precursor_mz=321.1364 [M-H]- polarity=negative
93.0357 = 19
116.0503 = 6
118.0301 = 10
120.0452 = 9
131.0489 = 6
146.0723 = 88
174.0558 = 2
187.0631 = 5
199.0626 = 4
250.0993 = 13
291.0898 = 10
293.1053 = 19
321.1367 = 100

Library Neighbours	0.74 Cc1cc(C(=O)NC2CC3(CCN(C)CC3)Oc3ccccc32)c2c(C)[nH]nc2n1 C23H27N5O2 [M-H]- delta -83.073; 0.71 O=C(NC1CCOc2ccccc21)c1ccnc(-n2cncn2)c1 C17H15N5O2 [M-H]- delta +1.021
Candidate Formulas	C10H20ClFN8O (+1.3 ppm), C18H18N4O2 (+2.2 ppm), C7H21ClF2N8O2 (-2.3 ppm); 39 CHNOPSFCl formulas within 10 ppm
Formula	C18H18N4O2
Smiles	Cc1cc2ncc(C(=O)NC3CCOc4ccccc43)c(C)n2n1
Instrument	Bruker timsTOF Pro 2
Collision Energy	20/40/60 eV combined
